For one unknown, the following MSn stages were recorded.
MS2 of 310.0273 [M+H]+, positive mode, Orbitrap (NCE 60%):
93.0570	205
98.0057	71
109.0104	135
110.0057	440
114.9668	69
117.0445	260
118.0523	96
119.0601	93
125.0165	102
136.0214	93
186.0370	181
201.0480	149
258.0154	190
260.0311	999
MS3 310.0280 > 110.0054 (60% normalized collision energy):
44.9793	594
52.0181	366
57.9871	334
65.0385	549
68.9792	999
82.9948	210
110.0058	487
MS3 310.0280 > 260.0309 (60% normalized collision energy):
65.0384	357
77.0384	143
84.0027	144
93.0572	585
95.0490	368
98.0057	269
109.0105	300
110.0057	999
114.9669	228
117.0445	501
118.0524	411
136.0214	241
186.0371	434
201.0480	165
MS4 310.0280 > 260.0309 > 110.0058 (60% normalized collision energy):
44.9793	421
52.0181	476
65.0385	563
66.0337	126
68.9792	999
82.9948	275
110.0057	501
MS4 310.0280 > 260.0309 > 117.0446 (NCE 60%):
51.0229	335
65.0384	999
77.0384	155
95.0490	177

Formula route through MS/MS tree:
C13H10F2N3S2+ -(CF2)-> C12H10N3S2+
Question: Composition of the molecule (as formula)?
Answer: C13H9F2N3S2
Question: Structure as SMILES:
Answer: FC(F)Sc1nnc(-c2cccs2)n1-c1ccccc1
Question: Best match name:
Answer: 3-[(difluoromethyl)thio]-4-phenyl-5-(2-thienyl)-4H-1,2,4-triazole
